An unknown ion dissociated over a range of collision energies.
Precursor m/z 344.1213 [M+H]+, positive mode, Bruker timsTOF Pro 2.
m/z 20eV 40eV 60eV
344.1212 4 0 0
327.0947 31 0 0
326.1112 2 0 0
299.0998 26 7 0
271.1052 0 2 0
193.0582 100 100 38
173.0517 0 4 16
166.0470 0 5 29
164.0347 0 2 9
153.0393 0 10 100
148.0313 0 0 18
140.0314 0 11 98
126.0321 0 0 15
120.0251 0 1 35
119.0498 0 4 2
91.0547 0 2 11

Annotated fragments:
327.0947 C18H13F2N2O2+, 299.0998 C17H13F2N2O+, 193.0582 C10H7F2N2+, 91.0547 C7H7+
Proposed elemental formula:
C18H15F2N3O2
SMILES:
NC(=O)Cc1cccc(OCc2ccn(-c3c(F)cccc3F)n2)c1
